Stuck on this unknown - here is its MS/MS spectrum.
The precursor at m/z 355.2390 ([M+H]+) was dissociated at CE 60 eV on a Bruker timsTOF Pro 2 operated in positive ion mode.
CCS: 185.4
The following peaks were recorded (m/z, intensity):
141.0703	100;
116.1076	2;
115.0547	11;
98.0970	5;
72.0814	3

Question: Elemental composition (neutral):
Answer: C22H30N2O2
Question: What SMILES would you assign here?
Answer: c12ccccc1cccc2CC(=O)NCC(C)(C)N1CC(C)OC(C)C1
